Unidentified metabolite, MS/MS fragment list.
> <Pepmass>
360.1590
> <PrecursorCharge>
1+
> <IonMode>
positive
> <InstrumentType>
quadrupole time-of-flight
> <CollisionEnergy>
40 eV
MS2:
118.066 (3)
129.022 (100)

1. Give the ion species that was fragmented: [M+H]+
2. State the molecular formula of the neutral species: C18H22ClN5O
3. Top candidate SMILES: Cn1ncc(Cl)c1CNCC1CC(=O)N(C2CC2)C1c1cccnc1
